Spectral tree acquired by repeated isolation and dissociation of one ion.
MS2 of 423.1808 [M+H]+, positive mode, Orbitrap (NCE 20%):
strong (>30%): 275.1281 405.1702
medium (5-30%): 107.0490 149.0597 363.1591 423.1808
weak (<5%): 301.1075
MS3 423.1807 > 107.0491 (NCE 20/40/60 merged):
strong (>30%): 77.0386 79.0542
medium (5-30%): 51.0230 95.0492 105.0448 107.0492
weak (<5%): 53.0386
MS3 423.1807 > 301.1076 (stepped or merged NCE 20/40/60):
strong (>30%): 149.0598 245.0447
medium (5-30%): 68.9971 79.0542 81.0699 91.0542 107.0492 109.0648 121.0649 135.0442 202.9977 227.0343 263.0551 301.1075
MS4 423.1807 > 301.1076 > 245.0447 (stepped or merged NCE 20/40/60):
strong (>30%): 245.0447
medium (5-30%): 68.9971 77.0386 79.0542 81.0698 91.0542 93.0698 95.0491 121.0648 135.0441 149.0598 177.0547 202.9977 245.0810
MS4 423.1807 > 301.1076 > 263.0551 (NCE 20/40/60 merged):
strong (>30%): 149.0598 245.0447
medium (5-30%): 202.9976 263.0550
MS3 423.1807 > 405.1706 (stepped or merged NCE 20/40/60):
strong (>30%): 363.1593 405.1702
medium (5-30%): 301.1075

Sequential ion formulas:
C25H27O6+ -(C8H10O)-> C17H17O5+ -(C4H8)-> C13H9O5+
C25H27O6+ -(H2O)-> C25H25O5+
{"formula": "C25H26O6", "smiles": "CC1Oc2c(c(O)c3c(c2C(CC(=O)O)c2ccccc2)OC(C)(C)C=C3)C(=O)C1C", "name": "3-[(7S,8S)-5-hydroxy-2,2,7,8-tetramethyl-6-oxo-7,8-dihydropyrano[3,2-g]chromen-10-yl]-3-phenylpropanoic acid"}
